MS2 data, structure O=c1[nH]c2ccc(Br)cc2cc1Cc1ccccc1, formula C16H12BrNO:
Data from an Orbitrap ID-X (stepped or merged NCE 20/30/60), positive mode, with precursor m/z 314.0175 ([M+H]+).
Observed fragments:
129.0573 21 C9H7N+
157.0522 32 C10H7NO+
205.9602 3 C9H5BrN+
207.9758 41 C9H7BrN+
223.9707 4 C9H7BrNO+
235.9706 100 C10H7BrNO+
314.0177 54 C16H13BrNO+
